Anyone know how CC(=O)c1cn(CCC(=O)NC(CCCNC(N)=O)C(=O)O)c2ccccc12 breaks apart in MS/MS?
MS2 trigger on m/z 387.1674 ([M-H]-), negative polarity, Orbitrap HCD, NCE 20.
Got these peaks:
mz;Relative intensity;Ion
131.081;3;C5H11N2O2-
158.060;78;
174.087;8;C6H12N3O3-
185.092;100;C8H13N2O3-
211.071;6;C9H11N2O4-
228.097;69;C9H14N3O4-
344.159;21;C18H22N3O4-
387.165;9;C19H23N4O5-
